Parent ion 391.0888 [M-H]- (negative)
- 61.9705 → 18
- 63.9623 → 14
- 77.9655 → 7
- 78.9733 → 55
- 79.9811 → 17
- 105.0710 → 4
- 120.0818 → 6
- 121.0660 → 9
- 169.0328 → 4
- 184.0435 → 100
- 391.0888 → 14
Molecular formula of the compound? C19H21ClN2O3S
Inferred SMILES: Cc1ccc(S(=O)(=O)NCC2CC(=O)N(c3ccc(Cl)cc3)C2)c(C)c1
MS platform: Orbitrap ID-X, MSn scans merged into one pseudo-MS2
Collision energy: stepped or merged NCE 20/40/45/60
